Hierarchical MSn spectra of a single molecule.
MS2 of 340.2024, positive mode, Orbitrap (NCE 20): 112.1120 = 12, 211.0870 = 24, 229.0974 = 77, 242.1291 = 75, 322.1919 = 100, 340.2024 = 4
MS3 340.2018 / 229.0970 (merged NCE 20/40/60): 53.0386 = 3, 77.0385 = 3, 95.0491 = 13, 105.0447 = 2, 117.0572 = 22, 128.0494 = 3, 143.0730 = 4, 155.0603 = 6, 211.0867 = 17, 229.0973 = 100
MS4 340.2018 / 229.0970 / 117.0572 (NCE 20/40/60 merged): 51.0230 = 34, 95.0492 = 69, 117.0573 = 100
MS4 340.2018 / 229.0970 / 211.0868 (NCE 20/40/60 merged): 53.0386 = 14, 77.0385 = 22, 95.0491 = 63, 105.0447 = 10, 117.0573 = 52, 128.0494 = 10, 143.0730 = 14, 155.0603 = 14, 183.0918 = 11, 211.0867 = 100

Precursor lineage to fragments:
C20H26N3O2+, minus C7H13N gives C13H13N2O2+, minus H2O gives C13H11N2O+
What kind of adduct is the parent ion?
[M+H]+
Which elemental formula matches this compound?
C20H25N3O2
Write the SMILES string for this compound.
CN(CC1(O)CCCC1)C(=O)c1nn(-c2ccccc2)c2c1CCC2
